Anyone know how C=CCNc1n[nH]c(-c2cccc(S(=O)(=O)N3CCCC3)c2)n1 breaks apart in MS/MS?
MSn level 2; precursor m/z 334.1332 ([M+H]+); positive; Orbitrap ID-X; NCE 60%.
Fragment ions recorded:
200.105 100
70.065 62
199.097 25
118.052 21
159.066 19
158.058 16
104.049 15
103.041 14
172.087 14
160.074 13
232.095 9
56.049 7
185.082 5
144.055 5
117.044 5
96.055 5
131.060 4
119.060 4
72.080 3
82.040 3
